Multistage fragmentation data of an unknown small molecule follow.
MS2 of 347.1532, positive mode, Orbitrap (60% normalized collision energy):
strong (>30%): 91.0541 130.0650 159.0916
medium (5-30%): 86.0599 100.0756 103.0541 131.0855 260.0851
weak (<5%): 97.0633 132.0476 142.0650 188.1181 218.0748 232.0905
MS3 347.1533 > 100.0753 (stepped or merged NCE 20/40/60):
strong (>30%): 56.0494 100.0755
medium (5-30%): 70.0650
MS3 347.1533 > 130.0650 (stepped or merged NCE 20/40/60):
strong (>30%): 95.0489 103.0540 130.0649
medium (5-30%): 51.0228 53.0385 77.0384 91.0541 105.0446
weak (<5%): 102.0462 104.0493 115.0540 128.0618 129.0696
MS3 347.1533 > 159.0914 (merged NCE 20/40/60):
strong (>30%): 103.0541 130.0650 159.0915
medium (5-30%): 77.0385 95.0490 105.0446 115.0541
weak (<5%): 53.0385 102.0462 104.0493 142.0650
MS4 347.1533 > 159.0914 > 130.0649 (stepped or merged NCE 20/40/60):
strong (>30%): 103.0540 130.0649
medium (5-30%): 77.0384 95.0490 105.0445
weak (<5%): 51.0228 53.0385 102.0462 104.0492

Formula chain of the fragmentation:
C17H23N4O2S+ -(C12H13N3OS)-> C5H10NO+
{"adduct": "[M+H]+", "formula": "C17H22N4O2S", "smiles": "Cn1c(CCc2ccccc2)nnc1SCC(=O)N1CCOCC1"}
